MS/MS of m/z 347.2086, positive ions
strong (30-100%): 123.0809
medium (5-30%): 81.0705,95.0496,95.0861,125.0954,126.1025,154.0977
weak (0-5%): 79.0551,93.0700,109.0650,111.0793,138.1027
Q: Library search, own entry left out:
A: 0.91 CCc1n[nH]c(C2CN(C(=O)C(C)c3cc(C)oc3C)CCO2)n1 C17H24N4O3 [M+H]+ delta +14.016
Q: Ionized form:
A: [M+H]+
Q: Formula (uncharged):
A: C18H26N4O3
Q: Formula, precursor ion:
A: C18H27N4O3+
Q: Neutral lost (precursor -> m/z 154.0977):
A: C11H15NO2
Q: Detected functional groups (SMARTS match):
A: amide, morpholine, furan
Q: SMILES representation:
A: Cc1cc(C(C)C(=O)N2CCOC(c3nc(C(C)C)n[nH]3)C2)c(C)o1
Q: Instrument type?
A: Bruker timsTOF Pro 2
Q: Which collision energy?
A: 60 eV
Q: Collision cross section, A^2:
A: 182.0
